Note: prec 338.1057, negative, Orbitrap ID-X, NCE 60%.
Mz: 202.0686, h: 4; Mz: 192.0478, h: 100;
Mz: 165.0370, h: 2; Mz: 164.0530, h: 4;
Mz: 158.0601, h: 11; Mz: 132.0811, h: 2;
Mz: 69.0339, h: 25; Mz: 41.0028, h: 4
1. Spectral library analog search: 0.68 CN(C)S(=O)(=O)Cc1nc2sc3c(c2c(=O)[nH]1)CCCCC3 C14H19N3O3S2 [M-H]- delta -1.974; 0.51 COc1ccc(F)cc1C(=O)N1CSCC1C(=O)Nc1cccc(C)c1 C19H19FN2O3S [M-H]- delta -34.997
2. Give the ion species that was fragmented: [M-H]-
3. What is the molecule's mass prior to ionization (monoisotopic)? 339.1140
4. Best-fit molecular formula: C16H21NO5S
5. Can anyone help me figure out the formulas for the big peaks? 202.0686 C12H12NS-; 192.0478 C10H10NOS-; 69.0339 C4H5O-
6. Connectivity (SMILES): O=C(OC)c1c(NC(=O)CCCC(=O)O)sc2c1CCCCC2
